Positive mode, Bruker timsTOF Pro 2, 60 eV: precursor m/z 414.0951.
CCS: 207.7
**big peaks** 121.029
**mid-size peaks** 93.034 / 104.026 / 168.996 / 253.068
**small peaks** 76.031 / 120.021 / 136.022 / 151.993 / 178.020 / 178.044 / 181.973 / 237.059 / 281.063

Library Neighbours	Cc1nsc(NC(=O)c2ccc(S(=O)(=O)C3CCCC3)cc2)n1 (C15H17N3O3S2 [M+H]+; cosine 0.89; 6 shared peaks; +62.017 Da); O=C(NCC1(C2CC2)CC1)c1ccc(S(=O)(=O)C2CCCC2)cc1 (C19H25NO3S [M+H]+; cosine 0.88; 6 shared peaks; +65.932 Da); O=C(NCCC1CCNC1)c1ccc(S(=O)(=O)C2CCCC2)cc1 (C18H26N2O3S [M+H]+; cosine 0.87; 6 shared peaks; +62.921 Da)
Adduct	[M+H]+
Neutral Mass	413.0868
Formula	C20H19N3O3S2
Fragments	168.996 C7H5O3S+
Smiles	O=C(Nc1nc(-c2ccccc2)ns1)c1ccc(S(=O)(=O)C2CCCC2)cc1
